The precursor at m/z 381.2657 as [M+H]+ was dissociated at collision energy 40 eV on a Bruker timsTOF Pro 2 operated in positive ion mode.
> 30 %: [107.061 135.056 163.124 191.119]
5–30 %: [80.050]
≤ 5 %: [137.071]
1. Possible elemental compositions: C23H32N4O (+2.1 ppm), C21H37N2O2P (-2.2 ppm), C23H40S2 (+3.4 ppm), C23H37FOS (+9.2 ppm); 28 CHNOPSFCl formulas within 10 ppm
2. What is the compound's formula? C23H32N4O
3. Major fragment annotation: 191.119 C11H15N2O+; 163.124 C10H15N2+; 135.056 C7H7N2O+
4. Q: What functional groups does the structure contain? amide; tertiary amine; benzene ring; pyrazole
5. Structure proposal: CC(C)Cn1ncc(C(=O)N2CCCN(Cc3ccccc3)CC2)c1C1CC1
6. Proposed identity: 1-benzyl-4-[5-cyclopropyl-1-(2-methylpropyl)-1H-pyrazole-4-carbonyl]-1,4-diazepane
